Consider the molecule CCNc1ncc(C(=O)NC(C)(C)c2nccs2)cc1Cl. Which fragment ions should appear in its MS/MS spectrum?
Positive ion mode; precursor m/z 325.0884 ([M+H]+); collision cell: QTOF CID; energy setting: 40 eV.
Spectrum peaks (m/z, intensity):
99.995[0.02] 126.038[0.27] 127.007[0.09] 155.001[0.09] 155.038[0.04] 172.028[0.08] 183.033[1.00] 195.033[0.03] 200.059[0.05] 225.067[0.03] 240.091[0.09]
CCS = 179.0
